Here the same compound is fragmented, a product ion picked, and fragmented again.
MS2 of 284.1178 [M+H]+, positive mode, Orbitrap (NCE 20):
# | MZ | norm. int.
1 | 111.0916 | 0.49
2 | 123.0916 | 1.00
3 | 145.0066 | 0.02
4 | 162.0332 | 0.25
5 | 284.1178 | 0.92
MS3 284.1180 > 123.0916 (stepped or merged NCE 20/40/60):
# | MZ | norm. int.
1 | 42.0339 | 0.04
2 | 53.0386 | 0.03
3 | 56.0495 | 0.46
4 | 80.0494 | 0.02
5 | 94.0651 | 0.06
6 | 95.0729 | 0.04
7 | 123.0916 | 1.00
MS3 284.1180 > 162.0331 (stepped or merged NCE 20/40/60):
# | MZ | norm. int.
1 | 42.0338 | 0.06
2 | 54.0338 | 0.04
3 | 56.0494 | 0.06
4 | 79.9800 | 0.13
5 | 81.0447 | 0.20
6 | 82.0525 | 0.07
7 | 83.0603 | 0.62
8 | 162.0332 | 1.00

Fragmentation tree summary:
C11H18N5O2S+ -(C4H7N3O2S)-> C7H11N2+
C11H18N5O2S+ -(C7H10N2)-> C4H8N3O2S+
Question: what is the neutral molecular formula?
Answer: C11H17N5O2S
Question: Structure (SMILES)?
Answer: n1(C)nccc1S(=O)(=O)NCc1c(C)nn(C)c1C
